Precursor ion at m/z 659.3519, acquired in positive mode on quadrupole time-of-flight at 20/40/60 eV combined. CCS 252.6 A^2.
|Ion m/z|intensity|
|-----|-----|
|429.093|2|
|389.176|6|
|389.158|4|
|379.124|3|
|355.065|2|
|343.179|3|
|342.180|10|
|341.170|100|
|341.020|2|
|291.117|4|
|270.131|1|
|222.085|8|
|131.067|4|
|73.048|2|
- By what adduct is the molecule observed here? [2M+Na]+
- Write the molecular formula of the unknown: C15H22N6O2
- Groups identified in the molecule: amide, piperidine, pyrazole, pyrimidine
- What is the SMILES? CC(C)(C)n1ncc2c(=O)[nH]c(N3CCCC(C(N)=O)C3)nc21
